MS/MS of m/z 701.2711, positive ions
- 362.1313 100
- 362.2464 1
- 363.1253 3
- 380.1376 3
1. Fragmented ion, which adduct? [2M+Na]+
2. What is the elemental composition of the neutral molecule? C16H22FN3O2S
3. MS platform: Bruker timsTOF Pro 2
4. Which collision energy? 20 eV
5. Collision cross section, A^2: 263.9
